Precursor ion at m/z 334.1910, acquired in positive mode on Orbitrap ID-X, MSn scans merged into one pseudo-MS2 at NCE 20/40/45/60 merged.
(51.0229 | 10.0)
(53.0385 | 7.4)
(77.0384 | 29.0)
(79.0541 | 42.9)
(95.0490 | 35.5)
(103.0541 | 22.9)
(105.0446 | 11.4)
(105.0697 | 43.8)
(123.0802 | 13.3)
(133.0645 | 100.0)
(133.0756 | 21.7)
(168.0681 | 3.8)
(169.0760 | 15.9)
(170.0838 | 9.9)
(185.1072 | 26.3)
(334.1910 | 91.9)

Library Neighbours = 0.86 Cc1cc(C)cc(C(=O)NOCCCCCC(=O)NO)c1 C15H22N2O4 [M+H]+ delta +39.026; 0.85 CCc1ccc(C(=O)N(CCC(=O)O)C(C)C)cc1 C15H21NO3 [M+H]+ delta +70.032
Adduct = [M+H]+
Formula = C21H23N3O
Fragments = 133.0645 C9H9O+; 105.0697 C8H9+; 95.0490 C6H7O+
Smiles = Cc1ccc(C(=O)N2CCCC(c3nc4ccccc4[nH]3)C2)cc1C
Name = 2-[1-(3,4-dimethylbenzoyl)piperidin-3-yl]-1H-1,3-benzodiazole
